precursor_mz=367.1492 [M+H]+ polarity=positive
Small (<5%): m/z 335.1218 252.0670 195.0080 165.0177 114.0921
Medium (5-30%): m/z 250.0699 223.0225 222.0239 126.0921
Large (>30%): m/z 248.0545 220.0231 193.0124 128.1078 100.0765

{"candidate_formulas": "C12H23ClN6O5 (+0.2 ppm), C18H23FN2O3S (+1.6 ppm), C11H26ClF2N4O3P (+5.5 ppm), C12H23ClF4N4O2 (-7.2 ppm), C15H24F6OS (-9.0 ppm); 96 CHNOPSFCl formulas within 10 ppm", "formula": "C18H23FN2O3S", "fragments": "220.0231 C11H7FNOS+; 193.0124 C10H6FOS+; 128.1078 C7H14NO+", "diagnostic_ions": "100.0765 = methylene-morpholinium", "rdbe": "8", "groups": "amide, methoxy, tertiary amine, benzene ring, morpholine, thiophene, aryl fluoride", "smiles": "C(OC)c1c(C(=O)NCCCN2CCOCC2)sc2cccc(F)c12", "instrument": "Bruker timsTOF Pro 2", "collision_energy": "40 eV", "ccs": "183.4"}
